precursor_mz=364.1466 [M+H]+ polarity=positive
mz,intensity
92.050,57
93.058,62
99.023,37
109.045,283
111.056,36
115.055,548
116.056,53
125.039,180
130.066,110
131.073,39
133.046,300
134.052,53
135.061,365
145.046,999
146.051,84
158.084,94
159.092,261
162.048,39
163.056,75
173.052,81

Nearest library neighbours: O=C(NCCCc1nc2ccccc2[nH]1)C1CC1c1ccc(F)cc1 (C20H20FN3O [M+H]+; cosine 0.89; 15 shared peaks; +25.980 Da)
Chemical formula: C21H18FN3O2
What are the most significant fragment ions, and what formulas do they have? 159.092 C10H11N2+; 145.046 C10H6F+; 135.061 C9H8F+; 133.046 C9H6F+; 109.045 C7H6F+
Contained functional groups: amide, benzene ring, pyrimidine, aryl fluoride
Give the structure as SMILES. Cc1ccnc(Oc2ccc(NC(=O)C3CC3c3ccc(F)cc3)cc2)n1
What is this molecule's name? 2-(4-fluorophenyl)-N-{4-[(4-methylpyrimidin-2-yl)oxy]phenyl}cyclopropane-1-carboxamide
Instrument: Bruker timsTOF Pro 2
Energy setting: 60 eV
CCS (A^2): 204.8
